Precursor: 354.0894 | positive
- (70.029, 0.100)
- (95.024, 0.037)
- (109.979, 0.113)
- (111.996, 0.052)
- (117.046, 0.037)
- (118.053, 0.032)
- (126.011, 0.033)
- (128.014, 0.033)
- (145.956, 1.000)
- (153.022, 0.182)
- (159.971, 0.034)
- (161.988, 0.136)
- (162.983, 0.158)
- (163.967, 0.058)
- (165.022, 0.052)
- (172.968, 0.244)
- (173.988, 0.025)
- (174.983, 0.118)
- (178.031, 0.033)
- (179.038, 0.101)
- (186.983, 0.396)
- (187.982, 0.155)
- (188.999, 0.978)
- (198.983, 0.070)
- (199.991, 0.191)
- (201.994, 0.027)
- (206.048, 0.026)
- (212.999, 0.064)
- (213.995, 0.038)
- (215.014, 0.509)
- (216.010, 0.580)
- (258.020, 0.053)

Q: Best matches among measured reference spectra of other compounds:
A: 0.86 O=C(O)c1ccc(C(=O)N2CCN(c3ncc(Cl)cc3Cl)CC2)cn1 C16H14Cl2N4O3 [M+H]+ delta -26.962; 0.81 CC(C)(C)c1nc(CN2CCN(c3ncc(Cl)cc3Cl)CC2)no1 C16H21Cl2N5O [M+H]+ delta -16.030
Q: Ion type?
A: [M+H]+
Q: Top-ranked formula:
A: C15H17Cl2N5O
Q: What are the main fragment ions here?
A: 216.010 C8H8Cl2N3+; 188.999 C7H7Cl2N2+; 145.956 C5H2Cl2N+
Q: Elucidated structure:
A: O=C(CCn1ccnc1)N1CCN(c2ncc(Cl)cc2Cl)CC1
Q: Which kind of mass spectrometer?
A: Bruker timsTOF Pro 2
Q: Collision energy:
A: 60 eV
Q: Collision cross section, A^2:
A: 185.3
